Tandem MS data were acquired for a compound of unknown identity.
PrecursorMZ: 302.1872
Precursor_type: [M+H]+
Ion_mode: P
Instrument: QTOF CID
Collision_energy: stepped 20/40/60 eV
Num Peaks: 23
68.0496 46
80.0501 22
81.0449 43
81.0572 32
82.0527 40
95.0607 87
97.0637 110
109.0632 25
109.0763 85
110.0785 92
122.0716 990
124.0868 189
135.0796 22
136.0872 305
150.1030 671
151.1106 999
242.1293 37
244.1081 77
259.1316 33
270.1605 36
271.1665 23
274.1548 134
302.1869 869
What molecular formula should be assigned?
C17H23N3O2
Annotated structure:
CCc1ccc(OCc2nnc(C3CCC3)n2C)c(OC)c1
